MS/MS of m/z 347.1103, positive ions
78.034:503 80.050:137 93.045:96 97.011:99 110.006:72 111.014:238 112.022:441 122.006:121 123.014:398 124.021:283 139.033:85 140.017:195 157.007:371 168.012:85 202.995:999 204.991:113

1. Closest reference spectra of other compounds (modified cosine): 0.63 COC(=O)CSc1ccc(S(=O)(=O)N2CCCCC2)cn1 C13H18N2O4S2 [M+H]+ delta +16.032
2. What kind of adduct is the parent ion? [M+H]+
3. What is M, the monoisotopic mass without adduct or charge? 346.1021
4. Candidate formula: C14H22N2O4S2
5. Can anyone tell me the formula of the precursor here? C14H23N2O4S2+
6. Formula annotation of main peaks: 140.017 C6H6NOS+, 124.021 C6H6NS+, 123.014 C6H5NS+, 122.006 C6H4NS+, 112.022 C5H6NS+, 111.014 C5H5NS+, 80.050 C5H6N+, 78.034 C5H4N+
7. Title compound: methyl 2-({5-[bis(propan-2-yl)sulfamoyl]pyridin-2-yl}sulfanyl)acetate
8. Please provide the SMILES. COC(=O)CSc1ccc(S(=O)(=O)N(C(C)C)C(C)C)cn1
9. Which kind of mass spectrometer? Bruker timsTOF Pro 2
10. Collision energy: 60 eV
11. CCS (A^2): 179.9
